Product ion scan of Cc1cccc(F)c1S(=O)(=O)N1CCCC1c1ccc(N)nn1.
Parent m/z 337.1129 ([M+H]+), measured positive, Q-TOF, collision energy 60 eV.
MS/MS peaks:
# S [30-100%]
109.045	133.064	134.072	146.072
# M [5-30%]
80.049	83.029	104.050	119.061	122.072	131.061	136.088	148.087
Collision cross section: 172.6
